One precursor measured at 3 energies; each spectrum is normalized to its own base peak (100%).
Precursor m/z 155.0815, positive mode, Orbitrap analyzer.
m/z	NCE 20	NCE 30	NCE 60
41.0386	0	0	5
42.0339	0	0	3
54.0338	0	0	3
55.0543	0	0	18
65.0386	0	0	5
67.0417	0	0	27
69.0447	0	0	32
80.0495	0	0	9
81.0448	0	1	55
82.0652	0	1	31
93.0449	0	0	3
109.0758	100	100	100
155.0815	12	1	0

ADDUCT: [M+H]+
FORMULA: C7H10N2O2
SMILES: CC(C)(C(=O)O)c1cnc[nH]1
